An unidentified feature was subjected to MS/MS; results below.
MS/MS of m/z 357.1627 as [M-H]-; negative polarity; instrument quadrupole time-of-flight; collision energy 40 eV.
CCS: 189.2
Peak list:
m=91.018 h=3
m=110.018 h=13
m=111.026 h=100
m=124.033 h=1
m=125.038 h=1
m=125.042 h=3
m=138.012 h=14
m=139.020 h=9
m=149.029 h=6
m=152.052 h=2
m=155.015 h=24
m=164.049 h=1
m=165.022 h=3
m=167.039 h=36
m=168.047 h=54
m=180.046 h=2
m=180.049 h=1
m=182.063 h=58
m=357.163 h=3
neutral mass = 358.1693
precursor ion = C20H22FN2O3-
formula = C20H23FN2O3
rdbe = 10
smiles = CN(CC1(O)CCN(Cc2ccccc2)C1)C(=O)c1cc(F)ccc1O
